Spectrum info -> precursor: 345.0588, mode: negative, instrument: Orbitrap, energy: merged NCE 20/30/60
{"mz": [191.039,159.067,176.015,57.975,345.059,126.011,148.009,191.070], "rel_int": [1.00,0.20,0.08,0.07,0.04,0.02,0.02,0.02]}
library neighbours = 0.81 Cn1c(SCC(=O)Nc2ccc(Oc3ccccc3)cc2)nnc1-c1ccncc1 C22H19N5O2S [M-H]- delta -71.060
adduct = [M-H]-
formula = C14H14N6OS2
fragments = 191.039 C8H7N4S-; 159.067 C8H7N4-
smiles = CC(=O)Nc1nc(CSc2nnc(-c3ccncc3)n2C)cs1
